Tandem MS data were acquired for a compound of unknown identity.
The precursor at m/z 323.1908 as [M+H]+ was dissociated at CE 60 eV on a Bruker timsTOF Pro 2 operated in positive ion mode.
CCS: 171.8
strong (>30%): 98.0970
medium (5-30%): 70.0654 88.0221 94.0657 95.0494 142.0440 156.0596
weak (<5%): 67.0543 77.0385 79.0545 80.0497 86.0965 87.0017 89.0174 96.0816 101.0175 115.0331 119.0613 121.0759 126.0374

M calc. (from [M+H]+): 323.1908 - 1.0073 = 322.1835 Da
We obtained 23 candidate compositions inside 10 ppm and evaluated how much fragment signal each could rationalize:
C13H27FN4O2S -1.1 ppm, 96%
C16H26N4OS +2.5 ppm, 100%
C14H31N2O2PS -2.7 ppm, 96%
C18H27ClN2O +7.2 ppm, 94%
C9H23FN10S +7.2 ppm, 98%
Most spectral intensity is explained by C16H26N4OS; it sits at +2.5 ppm with RDBE 6.
How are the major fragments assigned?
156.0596 C6H10N3S+, loss of C10H17NO
98.0970 C6H12N+, loss of C10H15N3OS
95.0494 C6H7O+, loss of C10H20N4S
94.0657 C6H8N+, loss of C10H19N3OS
70.0654 C4H8N+, loss of C12H19N3OS; pyrrolinium (proline/pyrrolidine immonium)
Rough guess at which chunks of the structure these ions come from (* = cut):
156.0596 *CN(C*)c1nc(CC)ns1
98.0970 *CN1CCCCC1
The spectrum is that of rac-1-{[(3aR,6aR)-5-(3-ethyl-1,2,4-thiadiazol-5-yl)-hexahydro-1H-furo[3,4-c]pyrrol-3a-yl]methyl}piperidine, C16H26N4OS, SMILES CCc1nsc(N2CC3COCC3(CN3CCCCC3)C2)n1.
